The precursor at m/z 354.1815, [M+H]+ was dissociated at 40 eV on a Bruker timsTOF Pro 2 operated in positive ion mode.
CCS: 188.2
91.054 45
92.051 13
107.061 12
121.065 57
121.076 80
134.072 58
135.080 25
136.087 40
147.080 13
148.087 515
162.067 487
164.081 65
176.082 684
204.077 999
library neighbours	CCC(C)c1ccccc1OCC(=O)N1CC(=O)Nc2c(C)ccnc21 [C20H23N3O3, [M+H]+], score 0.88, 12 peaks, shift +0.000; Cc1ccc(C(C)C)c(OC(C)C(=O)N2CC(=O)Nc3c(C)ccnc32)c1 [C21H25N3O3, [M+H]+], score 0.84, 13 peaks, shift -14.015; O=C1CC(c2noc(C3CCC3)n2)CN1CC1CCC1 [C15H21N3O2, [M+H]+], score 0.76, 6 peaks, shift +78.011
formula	C20H23N3O3
rdbe	11
smiles	Cc1ccnc2c1NC(=O)CN2C(=O)COc1ccccc1C(C)(C)C
name	4-[2-(2-tert-butylphenoxy)acetyl]-8-methyl-1H,2H,3H,4H-pyrido[2,3-b]pyrazin-2-one
